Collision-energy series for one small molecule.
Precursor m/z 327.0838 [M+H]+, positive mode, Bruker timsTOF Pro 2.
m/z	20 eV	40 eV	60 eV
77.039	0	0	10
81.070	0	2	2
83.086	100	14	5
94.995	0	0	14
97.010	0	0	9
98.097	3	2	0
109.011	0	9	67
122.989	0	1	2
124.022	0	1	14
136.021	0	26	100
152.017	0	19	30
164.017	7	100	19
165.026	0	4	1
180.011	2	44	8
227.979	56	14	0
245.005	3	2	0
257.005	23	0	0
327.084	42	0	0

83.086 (C6H11+) dominates at low energy and 136.021 (C7H6NS+) at high energy.
- Annotate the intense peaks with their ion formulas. 257.005 C9H9N2O3S2+, 227.979 C8H6NO3S2+, 164.017 C8H6NOS+, 152.017 C7H6NOS+, 136.021 C7H6NS+, 124.022 C6H6NS+, 83.086 C6H11+
- Which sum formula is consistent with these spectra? C14H18N2O3S2
- Tentative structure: Cn1c(=O)sc2cc(S(=O)(=O)N3CCCC3(C)C)ccc21
- Known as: 6-[(2,2-dimethylpyrrolidin-1-yl)sulfonyl]-3-methyl-2,3-dihydro-1,3-benzothiazol-2-one
